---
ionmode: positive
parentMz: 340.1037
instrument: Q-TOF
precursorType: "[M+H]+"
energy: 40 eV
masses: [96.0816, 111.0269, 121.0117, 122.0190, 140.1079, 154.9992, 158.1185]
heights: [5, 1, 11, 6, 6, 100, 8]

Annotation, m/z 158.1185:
C8H16NO2+
What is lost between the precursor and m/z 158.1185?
C8H6OS2
Write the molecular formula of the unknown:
C16H21NO3S2
What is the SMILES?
C1C(CCC(=O)O)CCCN1C(=O)C1SCCc2sccc21
Compound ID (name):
3-(1-{4H,6H,7H-thieno[3,2-c]thiopyran-4-carbonyl}piperidin-3-yl)propanoic acid
